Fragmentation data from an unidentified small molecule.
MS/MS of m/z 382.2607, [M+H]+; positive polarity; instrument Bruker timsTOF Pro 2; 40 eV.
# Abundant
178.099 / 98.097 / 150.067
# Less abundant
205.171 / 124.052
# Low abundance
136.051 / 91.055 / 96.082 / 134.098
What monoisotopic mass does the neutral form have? 381.2529. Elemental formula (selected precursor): C22H32N5O+. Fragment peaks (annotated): 205.171 C13H21N2+; 178.099 C9H12N3O+; 150.067 C7H8N3O+; 124.052 C5H6N3O+; 98.097 C6H12N+. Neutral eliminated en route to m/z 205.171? C9H11N3O. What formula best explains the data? C22H31N5O. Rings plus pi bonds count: 10. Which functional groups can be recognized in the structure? tertiary amine, urea, benzene ring, piperidine, pyrazole. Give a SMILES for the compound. CN1CCC(N(Cc2ccccc2)C(=O)Nc2cc(C3CCC3)nn2C)CC1.
